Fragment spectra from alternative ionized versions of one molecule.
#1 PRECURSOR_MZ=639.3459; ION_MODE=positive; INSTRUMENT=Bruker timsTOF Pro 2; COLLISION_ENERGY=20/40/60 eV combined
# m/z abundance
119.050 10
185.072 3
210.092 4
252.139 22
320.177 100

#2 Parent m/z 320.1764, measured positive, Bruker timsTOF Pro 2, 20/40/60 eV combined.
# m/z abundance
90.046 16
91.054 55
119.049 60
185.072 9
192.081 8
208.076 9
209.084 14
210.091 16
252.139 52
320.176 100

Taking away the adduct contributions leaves 319.1693 from 639.3459 as [2M+H]+, 319.1691 from 320.1764 as [M+H]+.
Formula	C20H21N3O
Fragments	from the [M+H]+ precursor, 252.139 C17H18NO+; 210.091 C14H12NO+; 119.049 C8H7O+; 91.054 C7H7+; 90.046 C7H6+
Smiles	CCCc1ccccc1NC(=O)c1cccc(Cn2ccnc2)c1
